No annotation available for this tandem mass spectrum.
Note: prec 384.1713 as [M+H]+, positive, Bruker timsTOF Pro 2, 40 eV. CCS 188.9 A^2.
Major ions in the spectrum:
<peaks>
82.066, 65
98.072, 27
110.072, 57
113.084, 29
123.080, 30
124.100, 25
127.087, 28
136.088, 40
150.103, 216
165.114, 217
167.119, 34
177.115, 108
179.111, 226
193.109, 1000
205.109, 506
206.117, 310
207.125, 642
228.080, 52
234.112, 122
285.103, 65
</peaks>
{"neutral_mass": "383.1627", "precursor_ion": "C16H26N5O4S+", "formula": "C16H25N5O4S", "smiles": "C1CCN(c2ccnn2C)C(=O)C1N(CC(=O)NCC1CC1)S(C)(=O)=O"}
